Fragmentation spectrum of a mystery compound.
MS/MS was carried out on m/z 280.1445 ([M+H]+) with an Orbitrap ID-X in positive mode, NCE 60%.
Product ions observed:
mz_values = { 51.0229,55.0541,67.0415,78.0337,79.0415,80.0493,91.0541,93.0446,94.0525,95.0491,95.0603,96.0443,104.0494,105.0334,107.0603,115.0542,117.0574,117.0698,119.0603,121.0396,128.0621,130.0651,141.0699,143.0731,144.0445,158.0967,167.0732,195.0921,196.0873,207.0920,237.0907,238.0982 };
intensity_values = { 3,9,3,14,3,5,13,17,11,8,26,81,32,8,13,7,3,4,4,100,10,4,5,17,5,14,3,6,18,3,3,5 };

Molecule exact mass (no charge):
279.1372
The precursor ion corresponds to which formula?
C17H18N3O+
Top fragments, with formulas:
144.0445 C9H6NO+; 121.0396 C6H5N2O+; 107.0603 C6H7N2+; 95.0603 C5H7N2+; 94.0525 C5H6N2+; 93.0446 C5H5N2+; 80.0493 C5H6N+; 78.0337 C5H4N+
Determine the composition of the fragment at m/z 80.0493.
C5H6N+
What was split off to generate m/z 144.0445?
C8H12N2
Q: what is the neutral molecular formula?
C17H17N3O
From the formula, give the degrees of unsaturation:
11
Detected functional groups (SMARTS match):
benzene ring, pyridine, pyrazole
SMILES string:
CCCc1c(-c2ccccc2)[nH]n(-c2ccccn2)c1=O
